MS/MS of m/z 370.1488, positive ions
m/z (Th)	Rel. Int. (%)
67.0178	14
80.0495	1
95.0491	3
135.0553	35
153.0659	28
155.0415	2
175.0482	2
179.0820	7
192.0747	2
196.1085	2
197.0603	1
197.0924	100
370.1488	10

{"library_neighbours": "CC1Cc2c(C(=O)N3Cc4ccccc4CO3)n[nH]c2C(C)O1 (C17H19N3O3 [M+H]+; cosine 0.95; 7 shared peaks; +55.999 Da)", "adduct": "[M+H]+", "formula": "C16H18F3N5O2", "fragments": "179.0820 C9H11N2O2+; 153.0659 C7H9N2O2+; 135.0553 C7H7N2O+; 67.0178 C4H3O+", "smiles": "CC1Cc2c(C(=O)N3CCc4[nH]nc(C(F)(F)F)c4C3)n[nH]c2C(C)O1", "instrument": "Orbitrap ID-X", "collision_energy": "merged NCE 20/30/60"}
